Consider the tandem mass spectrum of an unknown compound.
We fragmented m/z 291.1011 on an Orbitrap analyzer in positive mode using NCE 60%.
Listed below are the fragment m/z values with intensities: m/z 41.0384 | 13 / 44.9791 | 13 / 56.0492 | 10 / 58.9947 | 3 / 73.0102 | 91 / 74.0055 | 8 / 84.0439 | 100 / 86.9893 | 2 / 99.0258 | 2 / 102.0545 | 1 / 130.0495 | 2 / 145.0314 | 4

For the [M+H]+ case the neutral comes to 291.1011 - 1.0073 = 290.0938 Da.
Within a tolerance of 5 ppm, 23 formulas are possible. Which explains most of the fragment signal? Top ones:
C7H14F4N6S +0.5 ppm, 57%
C11H18N2O5S +0.6 ppm, 100%
C12H14N6OS -4.0 ppm, 97%
The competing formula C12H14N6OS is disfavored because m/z 145.0314, explained by C11H18N2O5S as C6H9O2S+, is not a subformula ion of it.
Scoring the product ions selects C11H18N2O5S (mass error +0.6 ppm, RDBE 4).
Can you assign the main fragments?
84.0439 C4H6NO+, loss of C7H13NO4S
73.0102 C3H5S+, loss of C8H14N2O5
56.0492 C3H6N+, loss of C8H13NO5S
44.9791 CHS+, loss of C10H18N2O5
41.0384 C3H5+, loss of C8H14N2O5S
Likely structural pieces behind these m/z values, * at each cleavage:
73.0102 *SCC=C
56.0492 *CCC(*)N
The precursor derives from gamma-Glutamyl-S-allylcysteine (C11H18N2O5S), SMILES C=CCSCC(NC(=O)CCC(N)C(=O)O)C(=O)O.
Natural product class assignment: Amino acids and Peptides > Small peptides
